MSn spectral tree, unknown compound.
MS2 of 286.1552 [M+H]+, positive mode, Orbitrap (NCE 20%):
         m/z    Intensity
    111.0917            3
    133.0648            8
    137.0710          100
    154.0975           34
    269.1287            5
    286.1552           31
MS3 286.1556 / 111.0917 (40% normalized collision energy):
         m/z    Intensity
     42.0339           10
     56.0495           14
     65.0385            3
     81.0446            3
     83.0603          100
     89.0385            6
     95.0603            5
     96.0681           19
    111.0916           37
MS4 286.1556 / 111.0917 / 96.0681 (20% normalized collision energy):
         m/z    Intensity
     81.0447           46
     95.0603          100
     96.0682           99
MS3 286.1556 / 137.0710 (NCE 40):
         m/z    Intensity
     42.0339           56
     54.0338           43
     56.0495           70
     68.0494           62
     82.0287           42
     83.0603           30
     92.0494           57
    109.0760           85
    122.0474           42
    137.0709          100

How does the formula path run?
C16H20N3O2+, minus C10H9NO2 gives C6H11N2+, minus CH3 gives C5H8N2+
C16H20N3O2+, minus C9H11NO gives C7H9N2O+
1. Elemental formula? C16H19N3O2
2. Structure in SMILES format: CCc1nn(C)cc1C(=O)NC1c2ccccc2CC1O
